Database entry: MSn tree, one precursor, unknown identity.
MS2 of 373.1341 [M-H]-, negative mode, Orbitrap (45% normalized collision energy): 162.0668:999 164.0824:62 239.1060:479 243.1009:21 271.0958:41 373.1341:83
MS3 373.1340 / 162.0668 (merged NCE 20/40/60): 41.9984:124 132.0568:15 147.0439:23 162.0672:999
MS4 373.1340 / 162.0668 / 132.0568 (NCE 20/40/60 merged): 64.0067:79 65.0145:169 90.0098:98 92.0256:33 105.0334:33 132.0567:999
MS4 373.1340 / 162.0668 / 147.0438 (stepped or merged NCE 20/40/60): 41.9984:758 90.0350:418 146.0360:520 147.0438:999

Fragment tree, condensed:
C18H21N4O3S-, minus C10H13NO2S gives C8H8N3O-, minus CH2O gives C7H6N3-
C18H21N4O3S-, minus C10H13NO2S gives C8H8N3O-, minus CH3 gives C7H5N3O-
{"formula": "C18H22N4O3S", "smiles": "Cc1c(NC(=O)c2ccc(S(=O)(=O)N3CCCC3)cc2)n[nH]c1C1CC1"}
